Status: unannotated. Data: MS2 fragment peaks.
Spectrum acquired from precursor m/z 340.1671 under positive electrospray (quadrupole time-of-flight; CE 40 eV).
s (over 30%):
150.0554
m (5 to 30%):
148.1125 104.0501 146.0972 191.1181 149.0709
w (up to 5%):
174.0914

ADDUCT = [M+H]+
FORMULA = C19H21N3O3
SMILES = O=C(NC(Cc1ccncc1)C(=O)O)c1cccc(N2CCCC2)c1
